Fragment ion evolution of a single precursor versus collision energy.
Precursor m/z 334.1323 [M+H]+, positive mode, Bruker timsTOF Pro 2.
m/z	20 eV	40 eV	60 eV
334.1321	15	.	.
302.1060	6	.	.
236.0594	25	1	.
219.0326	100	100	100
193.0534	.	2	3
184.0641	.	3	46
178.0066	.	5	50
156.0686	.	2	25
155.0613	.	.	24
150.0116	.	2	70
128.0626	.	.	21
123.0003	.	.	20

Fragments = 236.0594 C11H11ClN3O+, 219.0326 C11H8ClN2O+, 156.0686 C10H8N2+, 155.0613 C10H7N2+
Formula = C17H20ClN3O2
Smiles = c1cccc(-c2nn(C)cc2C(=O)NC(COC)C2CC2)c1Cl
